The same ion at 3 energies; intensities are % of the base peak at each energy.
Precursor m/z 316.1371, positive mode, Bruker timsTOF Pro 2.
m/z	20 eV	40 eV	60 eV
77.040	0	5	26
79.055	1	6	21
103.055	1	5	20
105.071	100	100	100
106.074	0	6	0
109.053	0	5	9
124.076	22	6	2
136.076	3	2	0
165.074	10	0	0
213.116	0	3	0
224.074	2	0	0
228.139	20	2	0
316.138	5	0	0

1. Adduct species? [M+H]+
2. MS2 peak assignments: 165.074 C10H13S+; 124.076 C7H10NO+; 105.071 C8H9+; 103.055 C8H7+; 79.055 C6H7+; 77.040 C6H5+
3. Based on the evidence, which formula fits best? C18H21NO2S
4. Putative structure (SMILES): COc1ccccc1NC(=O)C(C)SCc1ccccc1C
